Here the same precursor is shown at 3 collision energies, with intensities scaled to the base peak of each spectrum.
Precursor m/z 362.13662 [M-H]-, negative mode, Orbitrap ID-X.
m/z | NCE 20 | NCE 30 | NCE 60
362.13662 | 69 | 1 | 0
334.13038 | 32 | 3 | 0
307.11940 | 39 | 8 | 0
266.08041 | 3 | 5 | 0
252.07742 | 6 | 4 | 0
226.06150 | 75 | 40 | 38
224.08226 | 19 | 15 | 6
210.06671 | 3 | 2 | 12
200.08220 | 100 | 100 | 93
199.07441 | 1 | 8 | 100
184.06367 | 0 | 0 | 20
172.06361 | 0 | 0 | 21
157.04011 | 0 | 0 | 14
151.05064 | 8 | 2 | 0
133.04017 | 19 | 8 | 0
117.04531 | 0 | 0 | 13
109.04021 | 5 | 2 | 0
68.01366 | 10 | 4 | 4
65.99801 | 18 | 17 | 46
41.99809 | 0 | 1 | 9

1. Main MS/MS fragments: 226.06150 C12H8N3O2-, 210.06671 C12H8N3O-, 200.08220 C11H10N3O-
2. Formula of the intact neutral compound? C18H17N7O2
3. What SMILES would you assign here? Cc1cc(=O)[nH]c(-c2cccc(NC(=O)c3cn(CCCC#N)nn3)c2)n1
